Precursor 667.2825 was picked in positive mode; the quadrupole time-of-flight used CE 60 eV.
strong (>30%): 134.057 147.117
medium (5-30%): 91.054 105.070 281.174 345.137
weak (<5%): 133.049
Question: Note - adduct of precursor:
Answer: [2M+Na]+
Question: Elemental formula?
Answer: C15H22N4O2S
Question: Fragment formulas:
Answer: 147.117 C11H15+; 105.070 C8H9+; 91.054 C7H7+
Question: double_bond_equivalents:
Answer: 7
Question: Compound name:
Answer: 1-methyl-5-(1-{[4-(2-methylpropyl)phenyl]methanesulfonyl}ethyl)-1H-1,2,3,4-tetrazole
Question: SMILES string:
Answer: CC(C)Cc1ccc(CS(=O)(=O)C(C)c2nnnn2C)cc1
